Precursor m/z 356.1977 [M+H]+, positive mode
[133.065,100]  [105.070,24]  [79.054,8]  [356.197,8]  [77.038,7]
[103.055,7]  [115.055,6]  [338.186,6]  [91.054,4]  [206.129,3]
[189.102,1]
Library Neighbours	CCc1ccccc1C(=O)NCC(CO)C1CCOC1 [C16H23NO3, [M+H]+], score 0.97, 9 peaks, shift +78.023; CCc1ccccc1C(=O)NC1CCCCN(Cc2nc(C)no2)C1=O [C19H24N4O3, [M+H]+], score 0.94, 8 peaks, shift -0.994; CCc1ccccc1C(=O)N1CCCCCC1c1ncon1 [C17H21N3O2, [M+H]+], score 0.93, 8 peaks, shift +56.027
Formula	C20H25N3O3
Precursor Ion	C20H26N3O3+
Fragments	133.065 C9H9O+, 105.070 C8H9+, 79.054 C6H7+
Diagnostic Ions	91.054 = benzyl/tropylium; 77.038 = phenyl
Smiles	CCc1ccccc1C(=O)NCC1CC(c2nc(C3CC3)no2)CC1O
Instrument	Bruker timsTOF Pro 2
Collision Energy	20/40/60 eV combined
Ccs	188.1
